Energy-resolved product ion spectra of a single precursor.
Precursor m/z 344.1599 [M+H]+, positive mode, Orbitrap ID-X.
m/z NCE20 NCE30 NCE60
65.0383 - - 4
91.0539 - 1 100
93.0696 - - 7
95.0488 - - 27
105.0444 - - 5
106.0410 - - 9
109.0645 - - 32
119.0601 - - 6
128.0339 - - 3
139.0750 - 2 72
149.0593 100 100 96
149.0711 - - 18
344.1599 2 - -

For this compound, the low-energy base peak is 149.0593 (C9H9O2+) and the high-energy base peak is 91.0539 (C7H7+).
Question: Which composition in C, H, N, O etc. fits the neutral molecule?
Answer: C18H21N3O4
Question: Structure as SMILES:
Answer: n1coc(C)c1C(=O)N1CCN(C(=O)c2ccc(C)c(OC)c2)CC1
